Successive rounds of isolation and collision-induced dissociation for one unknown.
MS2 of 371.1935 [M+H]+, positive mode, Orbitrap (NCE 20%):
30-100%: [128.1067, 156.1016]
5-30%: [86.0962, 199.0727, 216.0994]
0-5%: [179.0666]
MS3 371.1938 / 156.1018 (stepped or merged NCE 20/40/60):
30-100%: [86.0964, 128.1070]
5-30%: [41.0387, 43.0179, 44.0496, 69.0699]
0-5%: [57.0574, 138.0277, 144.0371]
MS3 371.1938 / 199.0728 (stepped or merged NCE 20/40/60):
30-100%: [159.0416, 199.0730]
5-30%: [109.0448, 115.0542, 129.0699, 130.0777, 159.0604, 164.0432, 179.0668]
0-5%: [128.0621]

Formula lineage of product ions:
C19H26F3N2O2+, minus C11H12F3N gives C8H14NO2+
C19H26F3N2O2+, minus C8H16N2O2 gives C11H10F3+
- Give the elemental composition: C19H25F3N2O2
- Deduced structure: CCC(C)C(NC(C)=O)C(=O)NC1CC(c2ccc(C(F)(F)F)cc2)C1
